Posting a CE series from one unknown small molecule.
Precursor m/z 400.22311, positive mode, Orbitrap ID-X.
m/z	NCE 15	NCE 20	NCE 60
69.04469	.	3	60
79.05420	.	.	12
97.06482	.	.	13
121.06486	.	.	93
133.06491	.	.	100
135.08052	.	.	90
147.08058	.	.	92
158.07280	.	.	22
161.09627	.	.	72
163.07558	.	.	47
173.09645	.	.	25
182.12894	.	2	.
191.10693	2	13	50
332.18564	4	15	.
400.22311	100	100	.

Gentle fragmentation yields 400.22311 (C22H30N3O4+) as the main ion, while stronger fragmentation makes 133.06491 (C9H9O+) the main ion.
ADDUCT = [M+H]+
FRAGMENTS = 332.18564 C19H26NO4+; 191.10693 C12H15O2+; 173.09645 C12H13O+; 163.07558 C10H11O2+; 161.09627 C11H13O+; 158.07280 C11H10O+; 147.08058 C10H11O+; 135.08052 C9H11O+
FORMULA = C22H29N3O4
SMILES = c1cc(C2(C(=O)NC3CC(Cn4ccnc4)CC3O)CCOCC2)ccc1OC
